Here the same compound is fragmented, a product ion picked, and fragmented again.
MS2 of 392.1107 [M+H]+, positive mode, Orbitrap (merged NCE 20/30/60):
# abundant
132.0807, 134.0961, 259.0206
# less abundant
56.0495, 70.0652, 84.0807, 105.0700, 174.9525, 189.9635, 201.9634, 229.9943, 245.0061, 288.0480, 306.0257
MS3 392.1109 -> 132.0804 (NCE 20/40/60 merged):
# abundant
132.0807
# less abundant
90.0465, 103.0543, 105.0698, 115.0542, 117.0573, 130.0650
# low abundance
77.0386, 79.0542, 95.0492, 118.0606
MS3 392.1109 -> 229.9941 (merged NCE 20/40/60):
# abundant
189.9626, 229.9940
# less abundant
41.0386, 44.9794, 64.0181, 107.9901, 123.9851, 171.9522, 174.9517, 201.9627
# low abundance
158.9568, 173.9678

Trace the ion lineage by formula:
C18H22N3O3S2+ -(C9H12N2O3S2)-> C9H10N+
C18H22N3O3S2+ -(C10H14N2)-> C8H8NO3S2+
Which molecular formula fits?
C18H21N3O3S2
Connectivity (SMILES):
O=C(NCC1CNC1)c1sccc1S(=O)(=O)N1CCc2ccccc2C1
Best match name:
N-[(azetidin-3-yl)methyl]-3-(1,2,3,4-tetrahydroisoquinoline-2-sulfonyl)thiophene-2-carboxamide
